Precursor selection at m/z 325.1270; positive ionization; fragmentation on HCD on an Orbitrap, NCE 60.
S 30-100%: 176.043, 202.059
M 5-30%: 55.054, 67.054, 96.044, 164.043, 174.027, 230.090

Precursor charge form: [M+H]+
Neutral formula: C15H15F3N4O
Which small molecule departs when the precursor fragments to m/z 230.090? C5H5NO
Best-matching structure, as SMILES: FC(F)(F)c1ccnc(N2CCC(COc3ccccn3)C2)n1
